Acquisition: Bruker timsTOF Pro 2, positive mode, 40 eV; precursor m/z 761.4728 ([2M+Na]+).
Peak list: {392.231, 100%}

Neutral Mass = 369.2416
Formula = C22H31N3O2
Precursor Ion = C44H62N6NaO4+
Fragments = 392.231 C22H31N3NaO2+
